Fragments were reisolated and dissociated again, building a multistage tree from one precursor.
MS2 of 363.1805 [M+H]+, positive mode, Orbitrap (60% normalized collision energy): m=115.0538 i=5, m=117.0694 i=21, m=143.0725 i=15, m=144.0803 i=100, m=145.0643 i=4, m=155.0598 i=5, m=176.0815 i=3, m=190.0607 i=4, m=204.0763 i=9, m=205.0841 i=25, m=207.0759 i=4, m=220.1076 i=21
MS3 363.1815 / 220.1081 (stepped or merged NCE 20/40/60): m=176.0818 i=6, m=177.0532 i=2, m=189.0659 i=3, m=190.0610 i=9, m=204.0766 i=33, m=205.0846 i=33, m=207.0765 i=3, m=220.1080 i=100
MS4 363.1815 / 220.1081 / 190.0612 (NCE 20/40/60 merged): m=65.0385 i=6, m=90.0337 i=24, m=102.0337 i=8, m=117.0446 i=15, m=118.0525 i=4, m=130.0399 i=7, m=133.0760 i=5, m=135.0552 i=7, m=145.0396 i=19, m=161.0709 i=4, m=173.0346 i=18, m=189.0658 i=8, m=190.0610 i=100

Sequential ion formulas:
C21H23N4O2+, minus C10H9N gives C11H14N3O2+, minus C2H6 gives C9H8N3O2+
Q: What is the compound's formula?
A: C21H22N4O2
Q: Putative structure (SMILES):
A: Cc1noc2nc(C(C)C)cc(C(=O)NCCc3c[nH]c4ccccc34)c12
